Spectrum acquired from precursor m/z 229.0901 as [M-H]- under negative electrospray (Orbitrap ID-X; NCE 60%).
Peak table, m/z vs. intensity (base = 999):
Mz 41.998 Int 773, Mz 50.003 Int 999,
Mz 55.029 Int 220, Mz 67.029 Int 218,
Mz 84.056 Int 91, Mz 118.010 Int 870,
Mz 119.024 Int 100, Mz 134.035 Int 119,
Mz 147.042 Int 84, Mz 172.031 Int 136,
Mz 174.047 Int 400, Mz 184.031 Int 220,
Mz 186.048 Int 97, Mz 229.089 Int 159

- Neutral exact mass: 230.0979
- What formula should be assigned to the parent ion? C9H11F2N4O-
- Which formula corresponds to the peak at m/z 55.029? C2H3N2-
- What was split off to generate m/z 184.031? C2H7N
- Proposed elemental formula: C9H12F2N4O
- Total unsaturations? 5
- Can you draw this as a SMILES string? O=c1cc(C(F)F)[nH]c(N2CCNCC2)n1
